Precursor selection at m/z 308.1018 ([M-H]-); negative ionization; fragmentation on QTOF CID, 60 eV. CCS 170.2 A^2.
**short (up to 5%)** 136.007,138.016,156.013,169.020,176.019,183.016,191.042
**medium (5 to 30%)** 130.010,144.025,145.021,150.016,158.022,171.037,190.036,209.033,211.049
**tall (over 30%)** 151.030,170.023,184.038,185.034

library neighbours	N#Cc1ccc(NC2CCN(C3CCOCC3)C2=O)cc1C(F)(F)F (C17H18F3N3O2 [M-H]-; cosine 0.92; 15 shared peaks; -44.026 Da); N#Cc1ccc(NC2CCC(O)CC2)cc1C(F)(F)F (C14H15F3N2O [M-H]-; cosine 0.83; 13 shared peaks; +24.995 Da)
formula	C15H14F3N3O
fragments	185.034 C8H4F3N2-, 184.038 C9H5F3N-, 170.023 C8H3F3N-, 151.030 C10H3N2-, 150.016 C8H2F2N-
name	4-[(1-cyclopropyl-2-oxopyrrolidin-3-yl)amino]-2-(trifluoromethyl)benzonitrile
smiles	FC(F)(F)c1cc(NC2CCN(C3CC3)C2=O)ccc1C#N
